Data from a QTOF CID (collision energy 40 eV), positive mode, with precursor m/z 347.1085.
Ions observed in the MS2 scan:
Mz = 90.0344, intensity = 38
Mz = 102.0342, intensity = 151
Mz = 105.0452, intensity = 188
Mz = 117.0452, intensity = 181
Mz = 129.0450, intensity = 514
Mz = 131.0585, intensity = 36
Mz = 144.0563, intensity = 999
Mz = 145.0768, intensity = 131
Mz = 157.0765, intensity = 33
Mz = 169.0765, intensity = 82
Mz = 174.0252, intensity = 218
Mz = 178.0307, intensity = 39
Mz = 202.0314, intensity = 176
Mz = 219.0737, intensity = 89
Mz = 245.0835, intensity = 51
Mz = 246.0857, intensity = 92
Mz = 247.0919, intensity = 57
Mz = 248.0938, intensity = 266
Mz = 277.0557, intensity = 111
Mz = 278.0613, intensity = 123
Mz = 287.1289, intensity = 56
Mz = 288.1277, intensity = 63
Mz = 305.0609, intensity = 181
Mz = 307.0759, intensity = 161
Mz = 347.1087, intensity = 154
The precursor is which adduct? [M+H]+
Best-fit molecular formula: C18H14N6S
Compound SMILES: c1cncc(-c2nnc(Sc3cnc4ccccc4n3)n2C2CC2)c1
